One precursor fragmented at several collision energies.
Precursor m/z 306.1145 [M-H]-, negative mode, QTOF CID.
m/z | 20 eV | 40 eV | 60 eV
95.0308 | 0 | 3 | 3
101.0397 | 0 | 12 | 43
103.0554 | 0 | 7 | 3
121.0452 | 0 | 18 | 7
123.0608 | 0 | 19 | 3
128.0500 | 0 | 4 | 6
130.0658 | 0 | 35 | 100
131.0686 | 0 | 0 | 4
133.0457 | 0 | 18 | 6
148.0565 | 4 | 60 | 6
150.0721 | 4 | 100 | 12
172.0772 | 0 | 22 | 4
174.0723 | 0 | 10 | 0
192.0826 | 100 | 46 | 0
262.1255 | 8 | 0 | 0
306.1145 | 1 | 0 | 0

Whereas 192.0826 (C11H11FNO-) is the most intense fragment under gentle conditions, 130.0658 (C9H8N-) prevails under harsh ones.
Annotate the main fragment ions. 192.0826 C11H11FNO-; 174.0723 C11H9FN-; 172.0772 C11H10NO-; 150.0721 C9H9FN-; 148.0565 C9H7FN-; 133.0457 C9H6F-; 130.0658 C9H8N-; 123.0608 C8H8F-
What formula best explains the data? C16H18FNO4
Structure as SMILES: O=C(O)c1cc2c(cc1F)CCN(C(=O)CC1(O)CCC1)C2
